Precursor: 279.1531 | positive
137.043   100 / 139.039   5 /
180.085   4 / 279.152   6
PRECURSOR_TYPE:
[M+H]+
neutral_monoisotopic_mass:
278.1453
Possible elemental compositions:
C15H22N2OS (+1.9 ppm), C13H27O2PS (-4.0 ppm), C20H19F (-4.5 ppm), C15H19FN2O2 (+9.9 ppm); 18 CHNOPSFCl formulas within 10 ppm
Molecular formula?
C15H22N2OS
Assign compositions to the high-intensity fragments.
180.085 C10H14NS+, 137.043 C8H9S+
Groups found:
amide, tertiary amine, thioether, benzene ring
Tentative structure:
CSc1ccc(CN(C)CCC(=O)NC2CC2)cc1
Which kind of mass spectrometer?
Bruker timsTOF Pro 2
Collision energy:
20 eV
CCS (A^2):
169.9
